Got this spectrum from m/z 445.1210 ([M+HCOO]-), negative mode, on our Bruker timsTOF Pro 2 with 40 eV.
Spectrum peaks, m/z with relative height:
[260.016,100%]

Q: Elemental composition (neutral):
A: C18H25ClN2O4S
Q: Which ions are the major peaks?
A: 260.016 C10H11ClNO3S-
Q: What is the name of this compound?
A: 2-chloro-N-(2-methylcyclohexyl)-5-(morpholine-4-sulfonyl)benzamide
Q: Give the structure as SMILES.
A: CC1CCCCC1NC(=O)c1cc(S(=O)(=O)N2CCOCC2)ccc1Cl
